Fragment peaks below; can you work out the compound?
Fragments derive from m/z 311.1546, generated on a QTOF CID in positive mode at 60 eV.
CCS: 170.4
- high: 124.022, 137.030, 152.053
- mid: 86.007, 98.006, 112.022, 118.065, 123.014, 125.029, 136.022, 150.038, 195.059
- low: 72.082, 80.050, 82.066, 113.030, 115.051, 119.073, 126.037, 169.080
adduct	[M+H]+
formula	C14H22N4O2S
name	N-ethyl-N-methyl-2-{[4-(1,3-thiazol-2-yl)piperidine-1-carbonyl]amino}acetamide
smiles	CCN(C)C(=O)CNC(=O)N1CCC(c2nccs2)CC1
